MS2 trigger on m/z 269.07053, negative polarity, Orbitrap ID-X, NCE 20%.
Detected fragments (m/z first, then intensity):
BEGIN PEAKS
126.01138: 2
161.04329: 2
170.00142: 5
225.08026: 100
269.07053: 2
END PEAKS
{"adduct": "[M-H]-", "formula": "C12H15ClN2O3", "smiles": "CC(C)(C)NC(=O)Nc1ccc(Cl)c(C(=O)O)c1"}
